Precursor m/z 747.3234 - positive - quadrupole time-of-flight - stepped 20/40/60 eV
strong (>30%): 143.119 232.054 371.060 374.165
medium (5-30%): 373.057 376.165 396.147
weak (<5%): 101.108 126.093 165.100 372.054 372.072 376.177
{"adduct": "[2M+H]+", "formula": "C18H23N5O2S", "fragments": "232.054 C11H10N3OS+; 143.119 C7H15N2O+", "name": "4-acetyl-N-[5-(3,5-dimethylphenyl)-1,3,4-thiadiazol-2-yl]-2-methylpiperazine-1-carboxamide", "smiles": "CC(=O)N1CCN(C(=O)Nc2nnc(-c3cc(C)cc(C)c3)s2)C(C)C1"}
